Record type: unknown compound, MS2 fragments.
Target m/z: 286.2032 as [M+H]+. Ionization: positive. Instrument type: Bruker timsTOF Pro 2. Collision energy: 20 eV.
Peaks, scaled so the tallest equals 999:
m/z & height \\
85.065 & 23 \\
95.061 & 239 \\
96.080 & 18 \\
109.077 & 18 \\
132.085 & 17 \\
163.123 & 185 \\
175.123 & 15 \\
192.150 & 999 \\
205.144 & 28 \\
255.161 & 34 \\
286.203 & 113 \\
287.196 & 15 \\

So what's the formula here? C16H23N5
Molecular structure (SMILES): Cc1n[nH]cc1CNCC1CCN(C)C1c1cccnc1
